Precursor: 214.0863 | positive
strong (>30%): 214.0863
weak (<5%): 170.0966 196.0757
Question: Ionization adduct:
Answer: [M+H]+
Question: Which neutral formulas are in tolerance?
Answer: C13H11NO2 (+0.2 ppm), C6H11N7S (-3.0 ppm), C8H14F3NS (-4.1 ppm), C8H12ClN5 (+4.2 ppm), C7H17Cl2N3 (-4.4 ppm); 7 CHNOPSFCl formulas within 5 ppm
Question: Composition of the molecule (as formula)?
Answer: C13H11NO2
Question: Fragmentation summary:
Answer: 170.0966 C12H12N+
Question: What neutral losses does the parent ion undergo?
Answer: CO2 (carbon dioxide) to 170.0966
Question: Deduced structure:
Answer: Cc1c(C(=O)O)cccc1-c1ccccn1
Question: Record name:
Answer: 2-methyl-3-(pyridin-2-yl)benzoic acid
Question: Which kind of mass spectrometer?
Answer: Orbitrap ID-X
Question: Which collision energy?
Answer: 20% (normalized)
